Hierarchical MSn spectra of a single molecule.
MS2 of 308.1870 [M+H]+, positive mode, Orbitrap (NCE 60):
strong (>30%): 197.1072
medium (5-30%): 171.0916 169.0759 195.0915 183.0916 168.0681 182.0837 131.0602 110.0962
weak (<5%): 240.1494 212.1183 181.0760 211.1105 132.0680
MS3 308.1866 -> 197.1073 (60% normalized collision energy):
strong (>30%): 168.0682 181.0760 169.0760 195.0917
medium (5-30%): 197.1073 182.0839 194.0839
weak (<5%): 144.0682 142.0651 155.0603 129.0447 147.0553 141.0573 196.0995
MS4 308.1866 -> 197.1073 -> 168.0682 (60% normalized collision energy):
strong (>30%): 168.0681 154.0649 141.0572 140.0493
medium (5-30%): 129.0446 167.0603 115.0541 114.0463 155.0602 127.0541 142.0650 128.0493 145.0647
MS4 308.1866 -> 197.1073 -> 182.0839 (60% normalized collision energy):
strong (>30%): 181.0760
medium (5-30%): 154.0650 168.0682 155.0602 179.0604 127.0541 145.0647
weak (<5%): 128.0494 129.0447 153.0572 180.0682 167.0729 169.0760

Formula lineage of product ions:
C18H22N5+ -(C5H9N3)-> C13H13N2+ -(C2H5)-> C11H8N2+
C18H22N5+ -(C5H9N3)-> C13H13N2+ -(CH3)-> C12H10N2+
formula: C18H21N5
smiles: n1c(C2CCN(CCn3cccn3)CC2)ccc2cccnc12
